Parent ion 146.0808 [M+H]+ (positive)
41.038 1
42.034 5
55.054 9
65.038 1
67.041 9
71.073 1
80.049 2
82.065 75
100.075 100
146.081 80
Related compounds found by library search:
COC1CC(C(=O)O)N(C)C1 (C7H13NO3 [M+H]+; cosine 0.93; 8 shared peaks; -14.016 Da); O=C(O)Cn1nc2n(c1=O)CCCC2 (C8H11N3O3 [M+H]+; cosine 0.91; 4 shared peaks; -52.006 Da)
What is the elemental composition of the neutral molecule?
C6H11NO3
Composition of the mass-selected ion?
C6H12NO3+
Proper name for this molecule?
4-Hydroxy-2-methylpyrrolidine-2-carboxylic acid
Connectivity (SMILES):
CC1(C(=O)O)CC(O)CN1
MS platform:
Orbitrap ID-X
Collision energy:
stepped or merged NCE 15/20/30/60
